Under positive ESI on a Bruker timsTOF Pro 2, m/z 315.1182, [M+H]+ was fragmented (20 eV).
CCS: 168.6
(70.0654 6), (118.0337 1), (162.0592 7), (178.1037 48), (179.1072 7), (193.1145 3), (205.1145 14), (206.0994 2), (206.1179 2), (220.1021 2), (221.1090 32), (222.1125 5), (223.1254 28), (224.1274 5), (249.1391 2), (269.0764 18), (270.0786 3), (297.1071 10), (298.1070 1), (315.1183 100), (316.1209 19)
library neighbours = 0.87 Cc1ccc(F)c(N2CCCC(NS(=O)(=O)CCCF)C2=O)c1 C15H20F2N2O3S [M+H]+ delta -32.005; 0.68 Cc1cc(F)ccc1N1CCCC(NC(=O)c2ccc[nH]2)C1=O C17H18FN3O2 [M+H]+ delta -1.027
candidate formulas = C22H15FO (+0.7 ppm), C14H19FN2O3S (+2.8 ppm), C19H16F2O2 (-2.9 ppm), C12H21F3N2S2 (+3.5 ppm), C12H23ClO7 (-7.3 ppm); 52 CHNOPSFCl formulas within 10 ppm
formula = C14H19FN2O3S
fragments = 223.1254 C12H19N2S+; 221.1090 C12H14FN2O+; 178.1037 C11H13FN+
groups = lactam; sulfonamide; benzene ring; aryl fluoride
smiles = CCS(=O)(=O)NC1CCCN(c2cc(C)ccc2F)C1=O
name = N-[1-(2-fluoro-5-methylphenyl)-2-oxopiperidin-3-yl]ethane-1-sulfonamide
